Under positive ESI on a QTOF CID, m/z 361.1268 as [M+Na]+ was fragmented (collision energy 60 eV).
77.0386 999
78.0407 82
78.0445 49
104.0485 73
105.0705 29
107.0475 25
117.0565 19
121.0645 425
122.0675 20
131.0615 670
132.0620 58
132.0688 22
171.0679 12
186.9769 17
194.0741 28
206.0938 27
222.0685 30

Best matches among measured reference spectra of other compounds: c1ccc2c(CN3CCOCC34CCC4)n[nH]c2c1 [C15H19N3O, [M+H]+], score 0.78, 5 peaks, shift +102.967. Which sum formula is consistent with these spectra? C18H18N4O3. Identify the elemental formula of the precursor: C18H18N4NaO3+. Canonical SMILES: COc1ccc(CCC(=O)OCc2nnnn2-c2ccccc2)cc1.
